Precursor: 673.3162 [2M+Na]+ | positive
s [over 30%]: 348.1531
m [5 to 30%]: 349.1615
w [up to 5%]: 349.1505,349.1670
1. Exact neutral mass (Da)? 325.1651
2. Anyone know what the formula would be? C16H19N7O
3. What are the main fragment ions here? 348.1531 C16H19N7NaO+
4. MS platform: Bruker timsTOF Pro 2
5. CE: 40 eV
6. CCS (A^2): 268.8
